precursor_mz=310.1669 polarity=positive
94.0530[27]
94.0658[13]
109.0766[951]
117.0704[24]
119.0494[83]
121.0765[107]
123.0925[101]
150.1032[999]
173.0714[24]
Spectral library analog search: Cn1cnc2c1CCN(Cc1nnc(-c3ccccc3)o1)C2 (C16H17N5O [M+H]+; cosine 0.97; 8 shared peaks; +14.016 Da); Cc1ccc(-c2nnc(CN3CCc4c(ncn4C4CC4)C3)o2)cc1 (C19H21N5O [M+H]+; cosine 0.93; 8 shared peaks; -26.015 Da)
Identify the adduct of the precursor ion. [M+H]+
Composition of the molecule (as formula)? C17H19N5O
Annotated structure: Cc1ccc(-c2nnc(CN3CCc4c(ncn4C)C3)o2)cc1
Title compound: 2-({1-methyl-1H,4H,5H,6H,7H-imidazo[4,5-c]pyridin-5-yl}methyl)-5-(4-methylphenyl)-1,3,4-oxadiazole
MS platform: Bruker timsTOF Pro 2
Which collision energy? 40 eV
CCS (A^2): 172.3
